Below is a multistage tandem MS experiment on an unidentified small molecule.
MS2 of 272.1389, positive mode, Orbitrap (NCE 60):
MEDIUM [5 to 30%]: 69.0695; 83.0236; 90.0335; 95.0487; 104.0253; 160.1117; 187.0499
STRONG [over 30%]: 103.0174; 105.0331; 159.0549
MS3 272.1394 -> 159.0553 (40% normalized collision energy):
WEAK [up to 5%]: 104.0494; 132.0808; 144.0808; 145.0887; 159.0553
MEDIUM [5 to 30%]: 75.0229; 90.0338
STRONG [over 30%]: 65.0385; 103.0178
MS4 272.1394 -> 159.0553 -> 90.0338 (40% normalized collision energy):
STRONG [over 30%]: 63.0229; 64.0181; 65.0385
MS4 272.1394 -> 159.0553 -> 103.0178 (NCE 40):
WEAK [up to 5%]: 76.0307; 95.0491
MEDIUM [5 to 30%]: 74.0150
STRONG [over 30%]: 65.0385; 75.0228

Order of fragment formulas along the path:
C15H18N3O2+ -(C6H11NO)-> C9H7N2O+ -(C3H3NO)-> C6H4N+
C15H18N3O2+ -(C6H11NO)-> C9H7N2O+ -(C2H4N2)-> C7H3O+
Q: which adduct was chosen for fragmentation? [M+H]+
What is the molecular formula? C15H17N3O2
Assigned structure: Cc1noc(-c2ccc(C(=O)N3CCCCC3)cc2)n1
